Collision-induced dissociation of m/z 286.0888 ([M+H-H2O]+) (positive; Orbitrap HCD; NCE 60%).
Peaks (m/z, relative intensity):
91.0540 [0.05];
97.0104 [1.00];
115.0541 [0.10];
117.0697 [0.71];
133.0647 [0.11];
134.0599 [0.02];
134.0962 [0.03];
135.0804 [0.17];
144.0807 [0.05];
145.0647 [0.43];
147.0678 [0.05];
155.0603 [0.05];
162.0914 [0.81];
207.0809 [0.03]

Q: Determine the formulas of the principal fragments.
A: 162.0914 C10H12NO+, 145.0647 C10H9O+, 135.0804 C9H11O+, 117.0697 C9H9+, 97.0104 C5H5S+
Q: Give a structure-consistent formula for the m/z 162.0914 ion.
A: C10H12NO+
Q: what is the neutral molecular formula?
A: C16H17NO3S
Q: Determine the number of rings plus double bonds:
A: 9
Q: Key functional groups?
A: amide; alcohol; benzene ring; thiophene
Q: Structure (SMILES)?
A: O=C(Cc1ccsc1)NCC(O)c1ccc2c(c1)CCO2
